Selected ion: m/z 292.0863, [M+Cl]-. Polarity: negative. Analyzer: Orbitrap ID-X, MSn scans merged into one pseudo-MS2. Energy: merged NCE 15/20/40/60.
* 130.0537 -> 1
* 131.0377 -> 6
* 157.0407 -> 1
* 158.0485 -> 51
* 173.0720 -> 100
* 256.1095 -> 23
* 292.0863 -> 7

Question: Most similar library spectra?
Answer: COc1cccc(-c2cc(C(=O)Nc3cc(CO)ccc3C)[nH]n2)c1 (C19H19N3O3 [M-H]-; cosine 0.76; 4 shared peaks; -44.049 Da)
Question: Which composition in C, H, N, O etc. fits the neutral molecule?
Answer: C14H15N3O2
Question: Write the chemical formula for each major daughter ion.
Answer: 256.1095 C14H14N3O2-, 173.0720 C10H9N2O-
Question: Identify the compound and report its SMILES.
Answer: Cn1c(=O)ccc2ccc(NC(=O)NC3CC3)cc21
